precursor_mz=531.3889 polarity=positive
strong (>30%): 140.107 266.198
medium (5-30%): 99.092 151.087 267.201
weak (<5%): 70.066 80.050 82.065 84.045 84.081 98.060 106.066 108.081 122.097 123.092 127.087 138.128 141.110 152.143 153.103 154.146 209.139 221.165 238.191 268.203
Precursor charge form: [2M+H]+. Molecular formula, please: C13H23N5O. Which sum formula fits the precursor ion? C26H47N10O2+. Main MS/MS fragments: 266.198 C13H24N5O+, 151.087 C8H11N2O+, 99.092 C5H11N2+. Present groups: amide; secondary amine; piperazine. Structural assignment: CC(C)CCn1cc(C(=O)N2CCNC(C)C2)nn1. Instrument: Bruker timsTOF Pro 2. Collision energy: 20/40/60 eV combined. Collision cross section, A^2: 256.1.
